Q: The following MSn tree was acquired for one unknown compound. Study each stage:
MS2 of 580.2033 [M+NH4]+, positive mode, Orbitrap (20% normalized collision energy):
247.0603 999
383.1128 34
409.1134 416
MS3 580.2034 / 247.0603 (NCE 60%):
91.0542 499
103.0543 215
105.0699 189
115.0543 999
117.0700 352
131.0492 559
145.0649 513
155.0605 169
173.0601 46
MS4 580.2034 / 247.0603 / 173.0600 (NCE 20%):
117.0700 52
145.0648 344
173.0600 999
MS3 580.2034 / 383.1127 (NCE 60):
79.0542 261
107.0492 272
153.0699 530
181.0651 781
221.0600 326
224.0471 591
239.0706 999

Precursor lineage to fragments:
C27H34NO13+, minus C14H23NO8 gives C13H11O5+, minus C2H2O3 gives C11H9O2+
C27H34NO13+, minus C6H15NO6 gives C21H19O7+
Formula	C27H30O13
Class	Lignans, neolignans and related compounds / Lignan glycosides
Smiles	O(C)c1cc(C2c3cc4c(c(OC5OC(CO)C(O)C(O)C5O)c3CC3COC(=O)C32)OCO4)cc(OC)c1O
Name	alpha-peltatin-beta-D-glucoside
